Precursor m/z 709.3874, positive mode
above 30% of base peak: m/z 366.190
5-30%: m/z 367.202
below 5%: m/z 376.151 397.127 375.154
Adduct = [2M+Na]+
Formula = C18H25N5O2
Precursor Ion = C36H50N10NaO4+
Fragments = 366.190 C18H25N5NaO2+
Instrument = Bruker timsTOF Pro 2
Collision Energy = 20/40/60 eV combined
Ccs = 258.1
